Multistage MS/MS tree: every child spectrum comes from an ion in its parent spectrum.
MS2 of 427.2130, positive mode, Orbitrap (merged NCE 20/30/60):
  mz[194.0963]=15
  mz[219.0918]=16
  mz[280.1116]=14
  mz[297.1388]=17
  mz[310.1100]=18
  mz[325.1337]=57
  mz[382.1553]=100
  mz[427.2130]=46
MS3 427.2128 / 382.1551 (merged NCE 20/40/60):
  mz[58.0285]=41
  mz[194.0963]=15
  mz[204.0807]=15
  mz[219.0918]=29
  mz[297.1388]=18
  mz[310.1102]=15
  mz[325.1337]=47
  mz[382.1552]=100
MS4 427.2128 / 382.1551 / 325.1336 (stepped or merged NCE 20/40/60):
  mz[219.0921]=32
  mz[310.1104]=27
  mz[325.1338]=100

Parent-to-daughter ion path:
C26H27N4O2+, minus C2H7N gives C24H20N3O2+, minus C2H3NO gives C22H17N2O+
1. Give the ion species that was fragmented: [M+H]+
2. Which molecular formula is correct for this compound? C26H26N4O2
3. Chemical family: Indolecarboxylic acids and derivatives
4. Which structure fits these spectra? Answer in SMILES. CNC(=O)c1ccc2c(C(=Nc3cccc(CN(C)C)c3)c3ccccc3)c(O)[nH]c2c1
5. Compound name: MEK inhibitor
